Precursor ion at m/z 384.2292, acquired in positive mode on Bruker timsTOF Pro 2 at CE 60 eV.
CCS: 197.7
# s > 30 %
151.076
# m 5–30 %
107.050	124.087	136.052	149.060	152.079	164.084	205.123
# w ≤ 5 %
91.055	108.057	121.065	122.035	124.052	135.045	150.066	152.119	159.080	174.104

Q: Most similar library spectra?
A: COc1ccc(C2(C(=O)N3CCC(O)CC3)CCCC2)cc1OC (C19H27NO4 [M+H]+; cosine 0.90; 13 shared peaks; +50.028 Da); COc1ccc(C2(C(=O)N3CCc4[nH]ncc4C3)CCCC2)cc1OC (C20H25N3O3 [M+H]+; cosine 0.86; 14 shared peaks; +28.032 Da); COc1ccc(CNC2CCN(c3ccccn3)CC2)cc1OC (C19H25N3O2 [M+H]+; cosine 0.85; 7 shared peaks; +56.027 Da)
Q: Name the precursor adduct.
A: [M+H]+
Q: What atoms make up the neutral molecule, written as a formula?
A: C22H29N3O3
Q: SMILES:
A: CCn1nc(NC(=O)C2(c3ccc(OC)c(OC)c3)CCCC2)cc1C1CC1
